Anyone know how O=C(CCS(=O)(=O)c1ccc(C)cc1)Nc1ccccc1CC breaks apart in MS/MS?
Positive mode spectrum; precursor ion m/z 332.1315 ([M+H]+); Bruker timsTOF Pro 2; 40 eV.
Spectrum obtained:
m/z 67.054 ... 3 | 77.039 ... 6 | 91.055 ... 5 | 94.066 ... 3 | 111.027 ... 14 | 122.097 ... 8 | 134.097 ... 3 | 139.022 ... 100 | 141.019 ... 5 | 148.076 ... 2 | 158.097 ... 5 | 176.108 ... 10
CCS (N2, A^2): 180.5
